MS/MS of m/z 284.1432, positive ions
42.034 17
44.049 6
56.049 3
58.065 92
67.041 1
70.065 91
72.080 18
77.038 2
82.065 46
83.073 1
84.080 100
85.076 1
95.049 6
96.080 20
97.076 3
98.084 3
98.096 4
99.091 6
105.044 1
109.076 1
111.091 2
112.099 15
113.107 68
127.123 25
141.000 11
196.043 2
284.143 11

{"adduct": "[M+H]+", "candidate_formulas": "C13H21N3O2S (+1.7 ppm), C8H16F3N7O (-3.2 ppm), C11H23FNO4P (+3.7 ppm), C11H26NO3PS (-4.2 ppm), C18H18FNO (-4.7 ppm); 12 CHNOPSFCl formulas within 5 ppm", "formula": "C13H21N3O2S", "name": "N-[(1,4-dimethylpiperazin-2-yl)methyl]benzenesulfonamide", "smiles": "CN1CCN(C)C(CNS(=O)(=O)c2ccccc2)C1", "instrument": "Orbitrap ID-X", "collision_energy": "NCE 45"}
